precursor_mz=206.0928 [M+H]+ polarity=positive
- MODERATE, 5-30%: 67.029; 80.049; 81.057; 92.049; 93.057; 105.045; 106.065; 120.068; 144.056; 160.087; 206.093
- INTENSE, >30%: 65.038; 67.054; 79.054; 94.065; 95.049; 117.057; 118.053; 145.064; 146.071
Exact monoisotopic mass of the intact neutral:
205.0851
Formula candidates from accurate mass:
C10H11N3O2 (+1.9 ppm), C7H12FN3O3 (-3.6 ppm)
Top-ranked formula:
C10H11N3O2
Assign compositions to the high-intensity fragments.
160.087 C9H10N3+; 146.071 C8H8N3+; 145.064 C8H7N3+; 144.056 C8H6N3+
So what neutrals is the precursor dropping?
CH2O2 (formic acid (or H2O + CO)) to 160.087
SMILES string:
CC(C)c1ccnc2cc(C(=O)O)nn12
Instrument:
Orbitrap ID-X
Collision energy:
60% (normalized)
